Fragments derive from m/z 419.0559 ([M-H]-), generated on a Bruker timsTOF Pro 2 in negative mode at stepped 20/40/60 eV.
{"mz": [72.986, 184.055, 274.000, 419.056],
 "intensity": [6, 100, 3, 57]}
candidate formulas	C16H16ClF3N4O2S (-0.7 ppm), C12H15ClFN8O4P (+1.3 ppm), C9H16ClF3N10S2 (-2.3 ppm), C16H13FN6O5S (-4.9 ppm), C14H20Cl2F2N2O6 (-8.3 ppm); 305 CHNOPSFCl formulas within 10 ppm
formula	C16H16ClF3N4O2S
precursor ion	C16H15ClF3N4O2S-
smiles	O=C(NCc1ccc(Cl)c(C(F)(F)F)c1)Nc1nnc(C2CCOCC2)s1
